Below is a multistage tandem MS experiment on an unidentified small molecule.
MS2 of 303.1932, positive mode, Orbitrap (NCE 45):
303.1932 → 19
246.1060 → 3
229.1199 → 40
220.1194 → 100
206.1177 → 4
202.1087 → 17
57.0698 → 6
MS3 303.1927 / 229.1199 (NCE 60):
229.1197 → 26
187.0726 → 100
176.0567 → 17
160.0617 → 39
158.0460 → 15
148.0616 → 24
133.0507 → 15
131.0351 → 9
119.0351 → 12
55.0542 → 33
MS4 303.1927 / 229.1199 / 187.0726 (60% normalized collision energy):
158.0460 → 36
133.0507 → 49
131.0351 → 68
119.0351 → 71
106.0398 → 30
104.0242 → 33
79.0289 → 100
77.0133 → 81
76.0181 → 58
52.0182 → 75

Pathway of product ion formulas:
C15H23N6O+, minus C4H10O gives C11H13N6+, minus C3H6 gives C8H7N6+
Adduct	[M+H]+
Formula	C15H22N6O
Smiles	CC(C)CNC(=O)c1nc(N2CCCC2)c2cnn(C)c2n1
